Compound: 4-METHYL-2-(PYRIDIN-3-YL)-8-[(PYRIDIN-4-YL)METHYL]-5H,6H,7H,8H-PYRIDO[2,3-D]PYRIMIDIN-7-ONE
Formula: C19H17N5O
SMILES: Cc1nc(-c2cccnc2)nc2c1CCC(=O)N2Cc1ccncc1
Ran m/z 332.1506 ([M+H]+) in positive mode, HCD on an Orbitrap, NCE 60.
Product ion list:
LOW ABUNDANCE: 184.086 212.105. LESS ABUNDANT: 65.038 86.096 105.044 107.060 185.094 211.098 225.113 226.097 239.093 290.140. ABUNDANT: 80.049 92.049 93.057 332.150.
